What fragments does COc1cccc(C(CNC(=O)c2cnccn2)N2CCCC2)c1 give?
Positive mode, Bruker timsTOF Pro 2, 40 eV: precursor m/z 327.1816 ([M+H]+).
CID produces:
72.0812 : 13 C4H10N+ / 79.0295 : 42 C4H3N2+ / 107.0251 : 16 C5H3N2O+ / 118.0422 : 5 / 121.0656 : 21 C8H9O+ / 133.0656 : 31 C9H9O+ / 149.0840 : 5 C7H9N4+ / 195.0796 : 12 / 222.0665 : 10 C13H8N3O+ / 223.0729 : 6 / 238.0981 : 100 C14H12N3O+ / 256.1071 : 3 C14H14N3O2+
CCS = 178.8
